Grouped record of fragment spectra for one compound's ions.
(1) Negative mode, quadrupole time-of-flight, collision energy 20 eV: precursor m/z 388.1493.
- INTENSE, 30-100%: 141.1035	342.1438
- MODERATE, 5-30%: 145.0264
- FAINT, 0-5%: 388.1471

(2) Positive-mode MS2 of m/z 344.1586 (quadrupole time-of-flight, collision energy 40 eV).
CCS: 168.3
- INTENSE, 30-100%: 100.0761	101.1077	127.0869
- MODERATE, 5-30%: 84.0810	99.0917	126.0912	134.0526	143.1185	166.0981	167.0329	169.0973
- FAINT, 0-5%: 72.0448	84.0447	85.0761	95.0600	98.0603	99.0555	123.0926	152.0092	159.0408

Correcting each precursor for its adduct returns 343.1511 from 388.1493 as [M+HCOO]-, 343.1513 from 344.1586 as [M+H]+.
Formula: C16H20F3N3O2
Fragments: from the [M+H]+ precursor, 143.1185 C7H15N2O+; 127.0869 C6H11N2O+; 101.1077 C5H13N2+; 100.0761 C5H10NO+; 84.0810 C5H10N+
Smiles: c1(F)cc(CCNC(=O)N2CCCN(C(C)=O)CC2)cc(F)c1F
